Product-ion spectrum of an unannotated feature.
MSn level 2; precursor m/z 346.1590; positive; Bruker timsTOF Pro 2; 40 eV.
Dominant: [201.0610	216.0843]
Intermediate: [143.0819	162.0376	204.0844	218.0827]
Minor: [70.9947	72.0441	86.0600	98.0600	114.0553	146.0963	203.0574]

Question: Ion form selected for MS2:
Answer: [M+H]+
Question: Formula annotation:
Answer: C18H23N3O2S
Question: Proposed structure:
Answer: CC(C)c1ccc(-c2ncc(CN3CCOC(C(N)=O)C3)s2)cc1
